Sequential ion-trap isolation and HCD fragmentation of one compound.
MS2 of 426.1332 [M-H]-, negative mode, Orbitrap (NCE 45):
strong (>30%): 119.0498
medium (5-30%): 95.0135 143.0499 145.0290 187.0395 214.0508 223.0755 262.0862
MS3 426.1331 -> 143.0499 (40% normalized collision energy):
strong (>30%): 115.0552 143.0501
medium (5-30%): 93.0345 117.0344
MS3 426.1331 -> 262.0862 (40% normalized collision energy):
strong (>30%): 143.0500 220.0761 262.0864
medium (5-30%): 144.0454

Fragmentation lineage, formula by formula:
C26H20NO5- -(C16H13NO4)-> C10H7O-
C26H20NO5- -(C9H8O3)-> C17H12NO2-
1. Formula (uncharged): C26H21NO5
2. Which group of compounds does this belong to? Linear diarylheptanoids
3. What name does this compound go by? CMC2.24
4. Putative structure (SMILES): O=C(C=Cc1ccc(O)cc1)C(C(=O)C=Cc1ccc(O)cc1)C(=O)Nc1ccccc1
